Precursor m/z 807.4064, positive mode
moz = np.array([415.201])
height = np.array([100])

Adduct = [2M+Na]+
Neutral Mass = 392.2100
Formula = C24H28N2O3
Instrument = Bruker timsTOF Pro 2
Collision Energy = 20/40/60 eV combined
Ccs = 291.5
